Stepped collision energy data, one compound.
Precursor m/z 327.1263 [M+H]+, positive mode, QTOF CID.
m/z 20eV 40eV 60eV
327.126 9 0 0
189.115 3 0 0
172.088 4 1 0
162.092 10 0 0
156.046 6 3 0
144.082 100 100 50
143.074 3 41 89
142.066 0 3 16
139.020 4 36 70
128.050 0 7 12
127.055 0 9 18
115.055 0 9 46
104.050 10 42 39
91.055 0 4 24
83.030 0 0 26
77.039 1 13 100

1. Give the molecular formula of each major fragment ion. 142.066 C7H9FNO+, 139.020 C7H4FO2+, 128.050 C6H7FNO+, 83.030 C5H4F+
2. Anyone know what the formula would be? C17H15FN4O2
3. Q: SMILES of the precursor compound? CC(NC(=O)c1ccc(O)cc1F)c1cn(-c2ccccc2)nn1
